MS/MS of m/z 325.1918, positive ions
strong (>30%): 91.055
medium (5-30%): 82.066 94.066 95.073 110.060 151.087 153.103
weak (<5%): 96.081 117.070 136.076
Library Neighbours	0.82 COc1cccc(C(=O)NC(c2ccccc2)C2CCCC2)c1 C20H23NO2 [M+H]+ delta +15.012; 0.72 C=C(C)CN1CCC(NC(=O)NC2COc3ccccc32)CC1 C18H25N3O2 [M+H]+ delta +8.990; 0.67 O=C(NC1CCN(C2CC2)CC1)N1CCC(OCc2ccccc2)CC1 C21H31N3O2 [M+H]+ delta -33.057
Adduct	[M+H]+
Neutral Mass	324.1838
Candidate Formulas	C14H30Cl2N4 (-0.7 ppm), C20H24N2O2 (+2.3 ppm), C17H25F5 (-9.6 ppm); 27 CHNOPSFCl formulas within 10 ppm
Formula	C20H24N2O2
Fragments	153.103 C8H13N2O+; 110.060 C6H8NO+; 94.066 C6H8N+; 91.055 C7H7+; 82.066 C5H8N+
Diagnostic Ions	91.055 = benzyl/tropylium
Smiles	O=C(C1CCCC1c1ccccc1)N1CCC(c2ncco2)CC1
Name	4-(1,3-oxazol-2-yl)-1-(2-phenylcyclopentanecarbonyl)piperidine
Instrument	Bruker timsTOF Pro 2
Collision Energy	60 eV
Ccs	176.4
